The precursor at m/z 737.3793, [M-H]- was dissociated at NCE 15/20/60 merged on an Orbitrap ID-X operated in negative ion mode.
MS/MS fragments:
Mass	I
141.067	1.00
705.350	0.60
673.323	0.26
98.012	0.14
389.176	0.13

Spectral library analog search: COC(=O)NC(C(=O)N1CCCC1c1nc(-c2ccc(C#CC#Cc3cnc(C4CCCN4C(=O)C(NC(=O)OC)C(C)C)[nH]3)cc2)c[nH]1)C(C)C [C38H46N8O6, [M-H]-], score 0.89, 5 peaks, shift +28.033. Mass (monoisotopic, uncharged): 738.3853. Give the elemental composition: C40H50N8O6. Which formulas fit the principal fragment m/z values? 705.350 C39H45N8O5-, 673.323 C38H41N8O4-, 141.067 C6H9N2O2-. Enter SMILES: COC(=O)NC(C(=O)N1CCCC1c1ncc(-c2ccc(-c3ccc(-c4cnc(C5CCCN5C(=O)C(NC(=O)OC)C(C)C)[nH]4)cc3)cc2)[nH]1)C(C)C. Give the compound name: Daclatasvir.
